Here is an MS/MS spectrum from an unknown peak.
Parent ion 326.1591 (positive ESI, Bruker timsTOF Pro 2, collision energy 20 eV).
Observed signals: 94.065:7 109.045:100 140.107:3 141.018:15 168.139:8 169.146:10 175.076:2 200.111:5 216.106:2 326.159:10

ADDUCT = [M+H]+
PRECURSOR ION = C17H25FNO2S+
FRAGMENTS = 169.146 C10H19NO+; 141.018 C7H6FS+; 109.045 C7H6F+
DIAGNOSTIC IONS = 109.045 = fluorobenzyl
FORMULA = C17H24FNO2S
RDBE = 6
GROUPS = amide; benzene ring; aryl fluoride
SMILES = CC(C(=O)NCC1CCCCC1)S(=O)Cc1ccc(F)cc1
